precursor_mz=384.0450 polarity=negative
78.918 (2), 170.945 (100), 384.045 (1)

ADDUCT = [M-H]-
NEUTRAL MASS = 385.0525
FORMULA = C16H20BrNO5
FRAGMENTS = 170.945 C6H4BrO-
SMILES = CC(Oc1ccccc1Br)C(=O)N(CC(=O)O)C1CCOCC1
NAME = 2-[2-(2-bromophenoxy)-N-(oxan-4-yl)propanamido]acetic acid
INSTRUMENT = Bruker timsTOF Pro 2
COLLISION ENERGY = 20 eV
CCS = 183.6
